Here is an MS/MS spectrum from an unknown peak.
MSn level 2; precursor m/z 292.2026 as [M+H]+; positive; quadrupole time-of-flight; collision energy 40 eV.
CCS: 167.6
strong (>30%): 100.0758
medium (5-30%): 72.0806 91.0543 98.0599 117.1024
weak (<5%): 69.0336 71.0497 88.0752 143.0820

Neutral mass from [M+H]+: 292.2026 - 1.0073 = 291.1953 Da.
Of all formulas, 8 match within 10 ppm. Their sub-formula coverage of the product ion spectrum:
C9H25N9S -0.1 ppm, 85%
C13H26FN3O3 -1.7 ppm, 87%
C16H25N3O2 +2.2 ppm, 100%
C9H22FN9O +7.5 ppm, 87%
C13H29N3O2S -9.4 ppm, 87%
Note: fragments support C16H25N3O2 best. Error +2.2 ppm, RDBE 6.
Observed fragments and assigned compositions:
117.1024 C5H13N2O+, loss of C11H13NO
100.0758 C5H10NO+, loss of C11H16N2O
98.0599 C5H8NO+, loss of C11H18N2O
91.0543 C7H7+, loss of C9H19N3O2; benzyl/tropylium
72.0806 C4H10N+, loss of C12H16N2O2
Likely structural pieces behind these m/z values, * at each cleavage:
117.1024 *NCC(C)(C)C(N)=O
100.0758 *CC(C)(C)C(N)=O
98.0599 *CC(C)(C)C(N)=O
91.0543 *Cc1ccccc1
It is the C16H25N3O2 compound drawn as CC(CCc1ccccc1)NC(=O)NCC(C)(C)C(N)=O.
